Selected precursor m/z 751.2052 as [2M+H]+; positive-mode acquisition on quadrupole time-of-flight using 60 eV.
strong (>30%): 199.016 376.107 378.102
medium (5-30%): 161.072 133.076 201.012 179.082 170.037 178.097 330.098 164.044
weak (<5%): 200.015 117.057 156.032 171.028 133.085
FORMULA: C18H18ClN3O4
GROUPS: carboxylic acid; amide; methoxy; benzene ring; pyrimidine; aryl chloride
SMILES: c1(C(NC(=O)C2CCc3ncncc3C2)C(=O)O)ccc(OC)c(Cl)c1
NAME: 2-(3-chloro-4-methoxyphenyl)-2-[(5,6,7,8-tetrahydroquinazolin-6-yl)formamido]acetic acid
